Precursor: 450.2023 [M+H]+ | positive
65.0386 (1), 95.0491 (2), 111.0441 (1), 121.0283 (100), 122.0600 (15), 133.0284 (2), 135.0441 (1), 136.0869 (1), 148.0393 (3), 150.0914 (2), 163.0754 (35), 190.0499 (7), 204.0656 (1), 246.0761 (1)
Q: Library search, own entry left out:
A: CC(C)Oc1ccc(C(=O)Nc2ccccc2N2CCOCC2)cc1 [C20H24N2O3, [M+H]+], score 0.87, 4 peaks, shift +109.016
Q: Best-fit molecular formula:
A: C25H27N3O5
Q: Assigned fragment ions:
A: 190.0499 C10H8NO3+, 163.0754 C10H11O2+, 148.0393 C8H6NO2+, 122.0600 C7H8NO+, 121.0283 C7H5O2+
Q: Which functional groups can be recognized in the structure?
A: lactam, ketone, benzene ring, furan, imidazole
Q: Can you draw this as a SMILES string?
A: CCCOc1ccc(C(O)=C2C(=O)C(=O)N(CCCn3ccnc3)C2c2ccc(C)o2)cc1
Q: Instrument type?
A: Orbitrap ID-X
Q: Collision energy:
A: NCE 60%
